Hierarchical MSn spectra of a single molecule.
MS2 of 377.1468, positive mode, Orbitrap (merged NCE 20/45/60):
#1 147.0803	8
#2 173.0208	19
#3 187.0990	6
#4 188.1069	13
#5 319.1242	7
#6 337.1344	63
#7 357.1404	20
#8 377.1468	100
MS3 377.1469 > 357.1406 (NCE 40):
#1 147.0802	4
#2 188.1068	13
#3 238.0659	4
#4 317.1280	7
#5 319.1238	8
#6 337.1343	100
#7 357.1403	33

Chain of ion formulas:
C20H20F3N2O2+ -(FH)-> C20H19F2N2O2+
Adduct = [M+H]+
Formula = C20H19F3N2O2
Smiles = N1(c2ccc(NC(=O)c3ccccc3C(F)(F)F)cc2C)CCCCC1=O
Name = N-[3-methyl-4-(2-oxopiperidin-1-yl)phenyl]-2-(trifluoromethyl)benzamide
